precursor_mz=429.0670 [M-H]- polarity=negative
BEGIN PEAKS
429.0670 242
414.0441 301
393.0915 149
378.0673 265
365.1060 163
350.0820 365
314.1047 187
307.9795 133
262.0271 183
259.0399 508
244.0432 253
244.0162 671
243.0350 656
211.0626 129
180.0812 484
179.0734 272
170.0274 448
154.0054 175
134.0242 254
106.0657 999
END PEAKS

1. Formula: C21H19ClN2O4S
2. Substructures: amide, methoxy, aniline nitrogen, sulfonamide, benzene ring, aryl chloride
3. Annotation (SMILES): COc1ccc(NC(=O)c2ccc(Cl)c(S(=O)(=O)Nc3cccc(C)c3)c2)cc1
4. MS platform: Orbitrap ID-X
5. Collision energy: 45% (normalized)
